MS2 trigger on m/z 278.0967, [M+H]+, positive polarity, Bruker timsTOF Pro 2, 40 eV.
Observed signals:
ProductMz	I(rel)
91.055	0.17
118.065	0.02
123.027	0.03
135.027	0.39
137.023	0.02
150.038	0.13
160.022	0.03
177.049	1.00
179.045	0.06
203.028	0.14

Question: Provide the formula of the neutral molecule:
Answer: C13H15N3O2S
Question: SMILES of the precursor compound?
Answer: CC(CO)NC(=O)Nc1ncc(-c2ccccc2)s1
